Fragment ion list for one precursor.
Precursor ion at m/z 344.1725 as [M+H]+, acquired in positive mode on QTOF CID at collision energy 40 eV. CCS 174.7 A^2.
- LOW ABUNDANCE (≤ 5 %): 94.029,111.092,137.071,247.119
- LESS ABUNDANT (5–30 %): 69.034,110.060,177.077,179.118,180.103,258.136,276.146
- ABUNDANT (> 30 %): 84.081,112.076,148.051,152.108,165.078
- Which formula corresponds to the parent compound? C17H21N5O3
- Groups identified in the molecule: amide, piperidine, furan
- Annotation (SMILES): O=C(NCc1nc(-c2ccco2)n[nH]1)C1CCCN(C(=O)C2CC2)C1
